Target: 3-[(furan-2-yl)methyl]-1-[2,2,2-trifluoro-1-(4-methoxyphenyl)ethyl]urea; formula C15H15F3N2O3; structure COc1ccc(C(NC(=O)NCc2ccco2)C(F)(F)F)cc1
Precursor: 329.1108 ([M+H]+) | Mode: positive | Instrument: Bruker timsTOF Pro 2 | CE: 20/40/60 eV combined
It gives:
**Abundant [over 30%]** 81.033 [C5H5O+], 139.056, 189.053 [C9H8F3O+]
**Less abundant [5 to 30%]** 98.022 [C2H3F3N+], 98.061 [C5H8NO+], 121.065 [C8H9O+]
**Low abundance [up to 5%]** 91.055 [C7H7+], 96.037, 109.045, 174.053 [C8H7F3N+], 221.054 [C8H8F3N2O2+], 329.110 [C15H16F3N2O3+]
CCS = 167.7
